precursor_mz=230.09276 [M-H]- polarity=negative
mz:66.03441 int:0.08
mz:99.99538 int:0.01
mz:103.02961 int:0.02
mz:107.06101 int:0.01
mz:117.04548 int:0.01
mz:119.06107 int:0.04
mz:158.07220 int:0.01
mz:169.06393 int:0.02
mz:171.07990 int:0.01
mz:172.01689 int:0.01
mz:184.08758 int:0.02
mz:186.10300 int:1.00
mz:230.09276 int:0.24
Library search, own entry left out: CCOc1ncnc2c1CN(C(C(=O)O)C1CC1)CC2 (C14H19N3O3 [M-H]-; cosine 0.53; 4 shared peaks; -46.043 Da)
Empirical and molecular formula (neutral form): C12H13N3O2
Assign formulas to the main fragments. 186.10300 C11H12N3-
Please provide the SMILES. Cc1cnc2c(c1)c(C1CC1)nn2CC(=O)O
MS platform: Orbitrap ID-X
CE: NCE 15/20/60 merged
